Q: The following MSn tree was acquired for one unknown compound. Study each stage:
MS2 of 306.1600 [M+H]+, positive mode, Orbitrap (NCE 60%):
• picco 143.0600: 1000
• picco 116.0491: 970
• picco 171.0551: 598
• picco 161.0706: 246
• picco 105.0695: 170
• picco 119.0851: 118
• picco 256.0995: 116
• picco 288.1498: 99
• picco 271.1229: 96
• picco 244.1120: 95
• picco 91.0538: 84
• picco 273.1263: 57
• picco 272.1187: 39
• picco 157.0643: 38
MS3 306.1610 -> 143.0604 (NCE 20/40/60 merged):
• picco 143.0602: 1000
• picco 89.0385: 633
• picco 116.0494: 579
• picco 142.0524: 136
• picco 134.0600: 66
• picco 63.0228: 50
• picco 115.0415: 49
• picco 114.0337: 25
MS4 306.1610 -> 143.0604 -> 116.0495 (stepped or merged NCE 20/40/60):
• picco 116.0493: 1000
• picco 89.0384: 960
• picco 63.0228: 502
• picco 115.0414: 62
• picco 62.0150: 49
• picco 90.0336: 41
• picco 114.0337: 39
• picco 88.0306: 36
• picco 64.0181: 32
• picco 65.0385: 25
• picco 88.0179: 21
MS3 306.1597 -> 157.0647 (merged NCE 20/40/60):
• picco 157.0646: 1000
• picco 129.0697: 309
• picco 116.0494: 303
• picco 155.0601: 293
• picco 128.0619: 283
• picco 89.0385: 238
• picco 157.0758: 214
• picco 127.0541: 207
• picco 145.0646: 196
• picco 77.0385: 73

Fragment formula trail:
C19H20N3O+ -(C10H13NO)-> C9H7N2+ -(CHN)-> C8H6N+
Question: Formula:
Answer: C19H19N3O
Question: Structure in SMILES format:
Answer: c1c(C(=O)Nc2c(C)cc(C)cc2C)c(N)nc2ccccc12
